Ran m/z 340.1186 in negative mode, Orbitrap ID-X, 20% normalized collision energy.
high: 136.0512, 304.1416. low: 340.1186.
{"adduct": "[M+Cl]-", "neutral_mass": "305.1488", "precursor_ion": "C14H19ClN5O3-", "fragments": "304.1416 C14H18N5O3-, 136.0512 C6H6N3O-", "neutral_losses": "ClH (hydrogen chloride) to 304.1416", "formula": "C14H19N5O3", "rdbe": "8", "groups": "amide; urea; pyridine; pyrrolidine", "smiles": "CCC(=O)N1CCC(NC(=O)Nc2ccc(C(N)=O)nc2)C1"}
